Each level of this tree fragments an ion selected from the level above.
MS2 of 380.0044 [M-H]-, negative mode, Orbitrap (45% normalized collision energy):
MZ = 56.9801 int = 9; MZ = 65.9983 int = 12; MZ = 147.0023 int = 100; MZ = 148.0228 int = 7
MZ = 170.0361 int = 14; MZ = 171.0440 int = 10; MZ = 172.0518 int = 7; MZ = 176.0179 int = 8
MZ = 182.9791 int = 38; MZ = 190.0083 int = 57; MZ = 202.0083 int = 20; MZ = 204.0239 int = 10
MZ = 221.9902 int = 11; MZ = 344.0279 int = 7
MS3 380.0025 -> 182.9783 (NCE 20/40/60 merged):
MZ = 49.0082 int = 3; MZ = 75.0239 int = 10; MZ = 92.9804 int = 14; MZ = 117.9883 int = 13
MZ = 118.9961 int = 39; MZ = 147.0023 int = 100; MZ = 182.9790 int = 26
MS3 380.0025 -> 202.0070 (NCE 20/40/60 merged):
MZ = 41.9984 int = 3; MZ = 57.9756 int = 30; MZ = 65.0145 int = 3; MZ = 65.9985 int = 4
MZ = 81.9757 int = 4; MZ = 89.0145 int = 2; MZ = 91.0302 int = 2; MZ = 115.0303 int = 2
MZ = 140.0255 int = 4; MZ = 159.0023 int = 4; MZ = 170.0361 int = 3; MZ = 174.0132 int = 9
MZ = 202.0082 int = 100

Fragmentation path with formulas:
C16H12Cl2N3O2S- -(C9H8ClNO2)-> C7H4ClN2S-
Q: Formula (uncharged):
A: C16H13Cl2N3O2S
Q: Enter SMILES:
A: C(O)(CNC(=O)c1cn[nH]c1-c1ccc(Cl)s1)c1cccc(Cl)c1
